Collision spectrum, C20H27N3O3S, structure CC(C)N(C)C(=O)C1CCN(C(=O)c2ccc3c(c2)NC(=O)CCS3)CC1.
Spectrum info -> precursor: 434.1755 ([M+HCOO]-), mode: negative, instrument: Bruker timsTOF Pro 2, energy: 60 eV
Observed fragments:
- large, > 30 %: 360.1382 [C18H22N3O3S-]
- medium, 5–30 %: 259.0547 [C13H11N2O2S-]; 259.0489; 318.0930 [C15H16N3O3S-]; 148.9946 [C7H3NOS-]; 287.0472
- small, ≤ 5 %: 344.1064 [C17H18N3O3S-]
